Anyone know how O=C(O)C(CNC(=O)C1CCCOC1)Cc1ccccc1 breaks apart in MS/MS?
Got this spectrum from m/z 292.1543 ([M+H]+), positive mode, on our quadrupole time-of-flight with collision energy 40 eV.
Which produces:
m=117.0705 h=100 "C9H9+", m=145.0650 h=27 "C10H9O+", m=115.0551 h=25 "C9H7+", m=85.0654 h=21 "C5H9O+", m=91.0547 h=15 "C7H7+", m=133.0653 h=12 "C9H9O+", m=105.0699 h=11 "C8H9+", m=162.0922 h=9 "C10H12NO+", m=113.0608 h=8 "C6H9O2+", m=67.0547 h=6 "C5H7+".
